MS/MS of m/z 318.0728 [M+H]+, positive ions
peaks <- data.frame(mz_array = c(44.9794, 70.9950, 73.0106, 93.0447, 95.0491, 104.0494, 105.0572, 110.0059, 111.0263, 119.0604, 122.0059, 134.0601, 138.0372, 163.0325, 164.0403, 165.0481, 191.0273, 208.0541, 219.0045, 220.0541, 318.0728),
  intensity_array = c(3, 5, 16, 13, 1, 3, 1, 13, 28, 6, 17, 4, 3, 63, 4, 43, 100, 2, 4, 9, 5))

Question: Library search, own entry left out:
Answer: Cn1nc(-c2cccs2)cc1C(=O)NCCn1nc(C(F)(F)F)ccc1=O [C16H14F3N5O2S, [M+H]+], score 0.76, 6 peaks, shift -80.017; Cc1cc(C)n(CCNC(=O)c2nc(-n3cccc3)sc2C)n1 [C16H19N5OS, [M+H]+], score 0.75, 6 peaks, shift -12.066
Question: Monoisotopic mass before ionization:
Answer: 317.0657
Question: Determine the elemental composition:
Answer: C15H15N3OS2
Question: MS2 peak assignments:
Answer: 191.0273 C9H7N2OS+; 165.0481 C8H9N2S+; 163.0325 C8H7N2S+
Question: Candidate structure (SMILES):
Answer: Cc1nc(-n2cccc2)sc1C(=O)NCCc1ccsc1
Question: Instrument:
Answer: Orbitrap ID-X
Question: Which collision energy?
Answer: NCE 45
